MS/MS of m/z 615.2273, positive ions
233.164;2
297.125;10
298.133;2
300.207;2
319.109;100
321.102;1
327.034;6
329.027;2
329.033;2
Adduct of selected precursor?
[2M+Na]+
What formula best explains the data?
C14H20N2O3S
RDBE:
6
Instrument:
Bruker timsTOF Pro 2
Which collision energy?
20 eV
Collision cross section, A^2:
228.2
